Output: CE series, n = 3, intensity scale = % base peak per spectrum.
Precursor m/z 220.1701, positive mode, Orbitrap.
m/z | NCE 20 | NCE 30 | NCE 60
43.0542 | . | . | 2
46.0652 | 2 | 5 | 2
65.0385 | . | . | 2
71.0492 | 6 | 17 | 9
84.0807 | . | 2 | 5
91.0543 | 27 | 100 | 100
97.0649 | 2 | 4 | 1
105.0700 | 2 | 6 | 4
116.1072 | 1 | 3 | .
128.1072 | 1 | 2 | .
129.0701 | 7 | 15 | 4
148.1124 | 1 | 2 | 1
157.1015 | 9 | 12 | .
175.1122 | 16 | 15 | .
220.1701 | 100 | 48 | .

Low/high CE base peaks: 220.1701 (C14H22NO+) / 91.0543 (C7H7+).
ADDUCT: [M+H]+
FRAGMENTS: 175.1122 C12H15O+; 157.1015 C12H13+; 129.0701 C10H9+; 91.0543 C7H7+; 71.0492 C4H7O+
FORMULA: C14H21NO
SMILES: CCNC(Cc1ccccc1)C1CCCO1
NAME: Zylofuramine
